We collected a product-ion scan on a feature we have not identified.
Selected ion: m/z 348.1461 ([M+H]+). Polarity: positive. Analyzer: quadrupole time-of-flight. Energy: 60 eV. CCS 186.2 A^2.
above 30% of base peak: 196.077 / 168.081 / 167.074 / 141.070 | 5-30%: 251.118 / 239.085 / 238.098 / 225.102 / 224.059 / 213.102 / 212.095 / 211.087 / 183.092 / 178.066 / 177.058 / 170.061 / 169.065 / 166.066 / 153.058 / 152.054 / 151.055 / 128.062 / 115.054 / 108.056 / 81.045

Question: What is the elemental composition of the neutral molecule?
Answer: C19H17N5O2
Question: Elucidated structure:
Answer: O=C(Nc1cccc(-c2ccc3c(c2)CCO3)n1)C1(n2cncn2)CC1
